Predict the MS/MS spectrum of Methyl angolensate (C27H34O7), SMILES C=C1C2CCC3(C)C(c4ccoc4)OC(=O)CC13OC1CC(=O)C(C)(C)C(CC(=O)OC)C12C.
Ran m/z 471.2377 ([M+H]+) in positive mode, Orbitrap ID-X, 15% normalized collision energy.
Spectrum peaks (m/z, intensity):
411.218|44 425.233|26 427.248|20 439.212|100 453.228|28 471.239|33
